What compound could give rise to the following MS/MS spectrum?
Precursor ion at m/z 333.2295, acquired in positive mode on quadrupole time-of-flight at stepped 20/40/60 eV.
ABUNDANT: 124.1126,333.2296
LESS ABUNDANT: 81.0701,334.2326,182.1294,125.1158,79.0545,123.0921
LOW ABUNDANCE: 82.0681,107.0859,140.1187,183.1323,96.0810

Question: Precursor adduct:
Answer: [M+H]+
Question: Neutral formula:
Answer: C18H28N4O2
Question: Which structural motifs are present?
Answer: amide; secondary amine; piperidine; pyrrolidine
Question: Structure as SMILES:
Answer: c1(C)nc(CC2CCCN(C(=O)C3CC4CCCCC4N3)C2)no1
